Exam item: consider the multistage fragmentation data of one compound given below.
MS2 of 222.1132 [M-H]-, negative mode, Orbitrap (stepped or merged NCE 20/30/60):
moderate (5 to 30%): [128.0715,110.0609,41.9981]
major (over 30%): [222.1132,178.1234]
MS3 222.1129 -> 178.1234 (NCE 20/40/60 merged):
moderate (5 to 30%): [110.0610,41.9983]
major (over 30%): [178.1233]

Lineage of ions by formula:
C12H16NO3- -(CO2)-> C11H16NO-
1. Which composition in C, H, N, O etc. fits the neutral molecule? C12H17NO3
2. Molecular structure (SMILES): O=C(O)C1CCCN(C(=O)C2CC=CC2)C1
3. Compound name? 1-(cyclopent-3-ene-1-carbonyl)piperidine-3-carboxylic acid
